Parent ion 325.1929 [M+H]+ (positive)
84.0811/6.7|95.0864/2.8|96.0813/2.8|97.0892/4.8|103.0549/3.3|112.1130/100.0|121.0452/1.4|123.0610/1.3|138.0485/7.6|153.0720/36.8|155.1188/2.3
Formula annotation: C17H25FN2O3
What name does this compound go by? N-[1-(4-fluoro-3-methoxyphenyl)ethyl]-2-(2-hydroxypropan-2-yl)pyrrolidine-1-carboxamide
Molecular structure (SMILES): COc1cc(C(C)NC(=O)N2CCCC2C(C)(C)O)ccc1F
Instrument: Bruker timsTOF Pro 2
Which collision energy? 40 eV
Collision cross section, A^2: 181.1
